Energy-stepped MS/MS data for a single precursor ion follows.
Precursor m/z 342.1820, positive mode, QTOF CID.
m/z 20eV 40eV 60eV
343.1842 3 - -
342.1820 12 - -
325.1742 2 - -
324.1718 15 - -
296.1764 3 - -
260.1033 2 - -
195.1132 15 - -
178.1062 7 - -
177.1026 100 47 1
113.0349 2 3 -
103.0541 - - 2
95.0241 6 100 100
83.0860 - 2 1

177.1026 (C10H13N2O+) rules the low-energy spectrum, and 95.0241 (C4H3N2O+) rules the high-energy one.
Which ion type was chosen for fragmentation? [M+H]+. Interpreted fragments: 324.1718 C19H22N3O2+, 177.1026 C10H13N2O+, 95.0241 C4H3N2O+. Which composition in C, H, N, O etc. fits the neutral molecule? C19H23N3O3. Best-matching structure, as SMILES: O=C(NCC(C(=O)O)c1ccccc1)c1cnn(C2CCCCC2)c1.
